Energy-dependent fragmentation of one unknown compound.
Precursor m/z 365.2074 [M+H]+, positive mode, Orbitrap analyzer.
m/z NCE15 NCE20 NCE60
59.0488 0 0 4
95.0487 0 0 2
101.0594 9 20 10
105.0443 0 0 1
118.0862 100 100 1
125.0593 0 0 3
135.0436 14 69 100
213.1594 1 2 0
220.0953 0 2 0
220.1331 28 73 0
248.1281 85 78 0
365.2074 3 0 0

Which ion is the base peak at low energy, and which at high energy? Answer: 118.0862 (C5H12NO2+) and 135.0436 (C8H7O2+), respectively.
Fragments	248.1281 C14H18NO3+, 220.1331 C13H18NO2+, 135.0436 C8H7O2+, 118.0862 C5H12NO2+, 101.0594 C5H9O2+
Formula	C19H28N2O5
Smiles	COC(=O)CCCNC(=O)C(CC(C)C)NC(=O)c1ccc(OC)cc1
